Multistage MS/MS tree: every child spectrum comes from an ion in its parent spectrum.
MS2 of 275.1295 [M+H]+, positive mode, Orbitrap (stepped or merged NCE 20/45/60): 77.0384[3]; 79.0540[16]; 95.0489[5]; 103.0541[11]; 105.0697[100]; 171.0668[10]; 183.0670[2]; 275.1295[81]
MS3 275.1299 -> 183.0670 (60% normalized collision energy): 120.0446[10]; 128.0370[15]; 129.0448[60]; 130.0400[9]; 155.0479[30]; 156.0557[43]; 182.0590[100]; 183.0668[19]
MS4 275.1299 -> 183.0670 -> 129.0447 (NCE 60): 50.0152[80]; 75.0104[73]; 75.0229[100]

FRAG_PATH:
C17H15N4+ -(C7H8)-> C10H7N4+ -(C2H2N2)-> C8H5N2+
FORMULA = C17H14N4
SMILES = N#Cc1ccc2ncnc(NCCc3ccccc3)c2c1
NAME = Senexin A
